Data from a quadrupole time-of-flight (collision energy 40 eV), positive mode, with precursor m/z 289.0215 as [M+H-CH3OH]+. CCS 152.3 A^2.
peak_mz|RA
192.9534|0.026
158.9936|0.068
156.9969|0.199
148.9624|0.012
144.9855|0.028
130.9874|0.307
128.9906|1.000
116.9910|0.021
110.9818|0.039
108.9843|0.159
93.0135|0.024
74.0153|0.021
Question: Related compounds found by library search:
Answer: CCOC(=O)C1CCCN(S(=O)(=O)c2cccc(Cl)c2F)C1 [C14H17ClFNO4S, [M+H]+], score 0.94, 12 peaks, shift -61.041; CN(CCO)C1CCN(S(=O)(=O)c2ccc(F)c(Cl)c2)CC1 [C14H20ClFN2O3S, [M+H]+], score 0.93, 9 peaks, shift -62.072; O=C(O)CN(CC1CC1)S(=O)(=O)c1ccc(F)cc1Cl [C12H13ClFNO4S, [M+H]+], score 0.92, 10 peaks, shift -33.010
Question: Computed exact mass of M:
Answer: 320.0398
Question: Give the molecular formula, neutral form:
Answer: C12H14ClFN2O3S
Question: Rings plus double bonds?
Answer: 6
Question: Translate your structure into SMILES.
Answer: COCCN(CCC#N)S(=O)(=O)c1cccc(Cl)c1F
Question: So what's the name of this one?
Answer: 3-chloro-N-(2-cyanoethyl)-2-fluoro-N-(2-methoxyethyl)benzene-1-sulfonamide
